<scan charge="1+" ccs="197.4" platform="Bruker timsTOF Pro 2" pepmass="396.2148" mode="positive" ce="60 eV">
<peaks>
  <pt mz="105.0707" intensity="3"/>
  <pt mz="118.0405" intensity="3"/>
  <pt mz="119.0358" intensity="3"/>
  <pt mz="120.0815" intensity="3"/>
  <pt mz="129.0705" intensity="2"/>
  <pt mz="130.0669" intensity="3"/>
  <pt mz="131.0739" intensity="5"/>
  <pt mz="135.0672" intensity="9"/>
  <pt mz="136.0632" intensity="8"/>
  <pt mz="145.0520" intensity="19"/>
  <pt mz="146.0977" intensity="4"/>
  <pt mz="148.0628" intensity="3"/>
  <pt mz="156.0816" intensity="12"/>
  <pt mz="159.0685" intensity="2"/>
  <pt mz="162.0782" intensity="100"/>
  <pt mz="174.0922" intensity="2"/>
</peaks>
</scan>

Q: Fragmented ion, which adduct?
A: [M+H]+
Q: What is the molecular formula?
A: C20H25N7O2
Q: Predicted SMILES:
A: Cc1ccc(CN2CCOCC2)cc1NC(=O)C(C)n1cnc2c(N)ncnc21
